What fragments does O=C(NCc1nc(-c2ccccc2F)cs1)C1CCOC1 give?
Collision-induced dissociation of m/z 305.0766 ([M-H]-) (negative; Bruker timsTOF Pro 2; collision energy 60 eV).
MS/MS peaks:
minor, ≤ 5 %	114.035
intermediate, 5–30 %	158.005
dominant, > 30 %	81.976 / 158.010
Collision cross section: 175.5
